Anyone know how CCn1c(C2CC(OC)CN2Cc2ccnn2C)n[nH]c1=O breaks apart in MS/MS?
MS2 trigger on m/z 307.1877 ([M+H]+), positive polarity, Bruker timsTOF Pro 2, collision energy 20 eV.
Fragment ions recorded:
tall (>30%):
95.0608 [C5H7N2+] 194.1294 [C10H16N3O+]
medium (5-30%):
307.1886 [C14H23N6O2+]
short (<5%):
208.1200 225.1351 [C10H17N4O2+]
